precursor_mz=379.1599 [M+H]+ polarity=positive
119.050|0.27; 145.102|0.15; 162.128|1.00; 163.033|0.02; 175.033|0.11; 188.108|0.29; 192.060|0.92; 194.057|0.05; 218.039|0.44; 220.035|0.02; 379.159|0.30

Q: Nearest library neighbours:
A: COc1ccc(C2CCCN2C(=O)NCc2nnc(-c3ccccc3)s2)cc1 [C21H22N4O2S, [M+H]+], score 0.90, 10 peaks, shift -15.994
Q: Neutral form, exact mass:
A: 378.1514
Q: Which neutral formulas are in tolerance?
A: C21H22N4OS (+3.2 ppm), C17H28ClFN2O2S (-4.7 ppm), C14H29ClF2N2O3S (-7.7 ppm), C13H21ClF2N8O (+8.3 ppm); 103 CHNOPSFCl formulas within 10 ppm
Q: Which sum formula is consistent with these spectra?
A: C21H22N4OS
Q: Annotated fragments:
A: 218.039 C10H8N3OS+, 192.060 C9H10N3S+, 188.108 C12H14NO+, 162.128 C11H16N+, 145.102 C11H13+
Q: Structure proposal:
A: Cc1cccc(C2CCCN2C(=O)NCc2nnc(-c3ccccc3)s2)c1
Q: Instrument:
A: Bruker timsTOF Pro 2
Q: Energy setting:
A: 20 eV
Q: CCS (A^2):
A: 195.2
